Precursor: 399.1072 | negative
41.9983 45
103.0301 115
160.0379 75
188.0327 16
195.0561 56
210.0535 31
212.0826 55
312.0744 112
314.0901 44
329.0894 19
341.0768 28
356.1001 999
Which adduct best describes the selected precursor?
[M-H]-
Which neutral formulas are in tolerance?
C13H23F2N4O4PS (-0.2 ppm), C25H18ClFN2 (+0.6 ppm), C20H15F3N4O2 (-0.6 ppm); 91 CHNOPSFCl formulas within 5 ppm
What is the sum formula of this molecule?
C20H15F3N4O2
Key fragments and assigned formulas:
356.1001 C19H13F3N3O-; 314.0901 C17H11F3N3-; 312.0744 C17H9F3N3-; 212.0826 C12H10N3O-; 195.0561 C12H7N2O-; 160.0379 C7H5F3N-; 103.0301 C6H3N2-; 41.9983 CNO-
Signature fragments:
41.9983 = cyanate
What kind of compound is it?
Benzene and substituted derivatives / Trifluoromethylbenzenes
Tentative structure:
CC(=O)C1=C(C)N(c2cccc(C(F)(F)F)c2)C(=O)NC1c1ccc(C#N)nc1
MS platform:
Orbitrap ID-X
Energy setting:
20% (normalized)
